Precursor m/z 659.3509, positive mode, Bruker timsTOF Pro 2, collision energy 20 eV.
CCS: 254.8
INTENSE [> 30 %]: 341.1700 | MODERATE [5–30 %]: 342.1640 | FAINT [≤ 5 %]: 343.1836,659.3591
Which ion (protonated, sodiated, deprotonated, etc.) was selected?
[2M+Na]+
Neutral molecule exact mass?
318.1804
Identify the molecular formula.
C15H22N6O2
Sum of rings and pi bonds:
8
